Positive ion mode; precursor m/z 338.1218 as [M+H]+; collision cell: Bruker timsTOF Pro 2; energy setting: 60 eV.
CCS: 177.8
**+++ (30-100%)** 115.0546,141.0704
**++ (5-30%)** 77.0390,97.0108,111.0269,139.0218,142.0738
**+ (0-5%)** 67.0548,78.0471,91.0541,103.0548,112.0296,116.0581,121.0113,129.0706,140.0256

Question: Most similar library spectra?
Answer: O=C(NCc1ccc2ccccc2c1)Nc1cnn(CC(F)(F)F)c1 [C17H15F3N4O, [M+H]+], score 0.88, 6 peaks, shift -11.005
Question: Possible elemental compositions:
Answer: C20H19NO2S (+2.6 ppm), C12H24ClN5S2 (-4.9 ppm), C9H19ClF3N5O3 (+5.0 ppm), C10H20F4N3O3P (-9.8 ppm); 61 CHNOPSFCl formulas within 10 ppm
Question: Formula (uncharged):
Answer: C20H19NO2S
Question: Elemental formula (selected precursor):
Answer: C20H20NO2S+
Question: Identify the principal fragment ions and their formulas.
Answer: 141.0704 C11H9+; 139.0218 C7H7OS+; 111.0269 C6H7S+
Question: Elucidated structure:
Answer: c12ccsc1C(CC(=O)NCc1ccc3ccccc3c1)OCC2
